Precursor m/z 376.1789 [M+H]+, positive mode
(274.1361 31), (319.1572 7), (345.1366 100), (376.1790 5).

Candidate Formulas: C18H22FN5O3 (+2.5 ppm), C16H32Cl2FNO3 (-7.2 ppm), C23H22FN3O (-8.2 ppm); 69 CHNOPSFCl formulas within 10 ppm
Formula: C18H22FN5O3
Fragments: 345.1366 C17H18FN4O3+; 319.1572 C16H20FN4O2+; 274.1361 C15H17FN3O+
Groups: amide; imide; tertiary amine; urea; benzene ring; piperidine; aryl fluoride
Smiles: CNC(=O)NC(=O)C(C)N1CCCC(c2nc(-c3cccc(F)c3)no2)C1
Name: 1-(2-{3-[3-(3-fluorophenyl)-1,2,4-oxadiazol-5-yl]piperidin-1-yl}propanoyl)-3-methylurea
Instrument: Bruker timsTOF Pro 2
Collision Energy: 20 eV
Ccs: 197.3
